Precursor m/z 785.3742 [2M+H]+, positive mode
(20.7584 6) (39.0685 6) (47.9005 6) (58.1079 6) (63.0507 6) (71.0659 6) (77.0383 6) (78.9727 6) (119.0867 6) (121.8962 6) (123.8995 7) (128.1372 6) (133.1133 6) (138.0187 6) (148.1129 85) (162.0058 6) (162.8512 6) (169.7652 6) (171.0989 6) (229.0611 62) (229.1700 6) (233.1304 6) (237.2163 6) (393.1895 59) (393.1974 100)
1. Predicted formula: C22H24N4O3
2. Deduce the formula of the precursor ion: C44H49N8O6+
3. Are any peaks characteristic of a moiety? 77.0383 = phenyl
4. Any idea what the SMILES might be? Cn1cccc1C1CCCCN1C(=O)CNC(=O)c1cnc2ccccc2c1O
5. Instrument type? Bruker timsTOF Pro 2
6. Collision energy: 20 eV
